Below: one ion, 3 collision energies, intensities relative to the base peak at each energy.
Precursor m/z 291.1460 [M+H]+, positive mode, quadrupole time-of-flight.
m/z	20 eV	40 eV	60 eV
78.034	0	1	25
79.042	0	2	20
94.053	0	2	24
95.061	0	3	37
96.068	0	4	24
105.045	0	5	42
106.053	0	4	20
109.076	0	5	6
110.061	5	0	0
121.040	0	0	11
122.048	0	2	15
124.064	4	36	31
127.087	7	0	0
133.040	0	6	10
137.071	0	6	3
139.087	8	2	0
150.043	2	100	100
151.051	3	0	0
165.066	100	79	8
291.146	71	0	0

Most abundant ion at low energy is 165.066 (C8H9N2O2+); at high energy it is 150.043 (C7H6N2O2+).
{"fragments": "165.066 C8H9N2O2+; 150.043 C7H6N2O2+; 124.064 C6H8N2O+; 122.048 C6H6N2O+; 121.040 C6H5N2O+; 106.053 C6H6N2+; 105.045 C6H5N2+; 96.068 C5H8N2+", "formula": "C14H18N4O3", "smiles": "CCc1onc(C)c1NC(=O)Nc1cc(C)cnc1OC"}
